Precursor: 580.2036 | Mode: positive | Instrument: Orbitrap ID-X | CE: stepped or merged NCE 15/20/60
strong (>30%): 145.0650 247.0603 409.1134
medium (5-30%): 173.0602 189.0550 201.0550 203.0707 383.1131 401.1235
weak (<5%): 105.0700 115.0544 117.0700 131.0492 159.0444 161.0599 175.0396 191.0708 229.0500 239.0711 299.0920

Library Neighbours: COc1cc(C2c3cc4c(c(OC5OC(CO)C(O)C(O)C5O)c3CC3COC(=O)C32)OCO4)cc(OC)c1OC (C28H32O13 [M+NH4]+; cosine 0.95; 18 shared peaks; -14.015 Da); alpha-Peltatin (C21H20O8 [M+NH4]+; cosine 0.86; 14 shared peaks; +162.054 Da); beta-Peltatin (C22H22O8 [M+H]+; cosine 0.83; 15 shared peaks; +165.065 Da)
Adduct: [M+NH4]+
Formula: C27H30O13
Fragments: 409.1134 C19H21O10+; 247.0603 C13H11O5+; 145.0650 C10H9O+
Np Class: Shikimates and Phenylpropanoids; Lignans
Smiles: COc1cc(C2c3cc4c(c(OC5OC(CO)C(O)C(O)C5O)c3CC3COC(=O)C32)OCO4)cc(OC)c1O
Name: alpha-peltatin-beta-D-glucoside
Reported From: Podophyllum peltatum
